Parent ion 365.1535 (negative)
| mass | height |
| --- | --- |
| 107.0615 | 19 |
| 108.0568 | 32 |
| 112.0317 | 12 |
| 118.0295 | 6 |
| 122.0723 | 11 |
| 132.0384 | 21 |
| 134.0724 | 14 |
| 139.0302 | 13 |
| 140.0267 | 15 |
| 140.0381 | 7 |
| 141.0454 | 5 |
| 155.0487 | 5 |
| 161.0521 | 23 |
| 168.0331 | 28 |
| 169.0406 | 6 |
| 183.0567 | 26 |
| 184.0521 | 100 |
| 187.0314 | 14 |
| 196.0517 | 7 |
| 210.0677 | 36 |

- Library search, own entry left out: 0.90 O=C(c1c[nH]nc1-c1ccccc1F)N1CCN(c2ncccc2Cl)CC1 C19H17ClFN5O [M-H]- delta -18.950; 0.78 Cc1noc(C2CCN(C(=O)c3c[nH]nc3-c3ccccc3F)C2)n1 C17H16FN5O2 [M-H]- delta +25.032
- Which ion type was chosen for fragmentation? [M-H]-
- MolecularFormula: C19H19FN6O
- Fragment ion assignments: 210.0677 C12H8N3O-, 187.0314 C10H4FN2O-, 184.0521 C10H6N3O-, 183.0567 C11H7N2O-, 161.0521 C9H6FN2-, 134.0724 C7H8N3-, 108.0568 C5H6N3-, 107.0615 C6H7N2-
- what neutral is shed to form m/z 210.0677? C7H10FN3
- Unsaturation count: 13
- Canonical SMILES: Cc1nccc(N2CCN(C(=O)c3c[nH]nc3-c3ccccc3F)CC2)n1
- Instrument: Bruker timsTOF Pro 2
- Energy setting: 60 eV
- CCS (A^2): 190.9
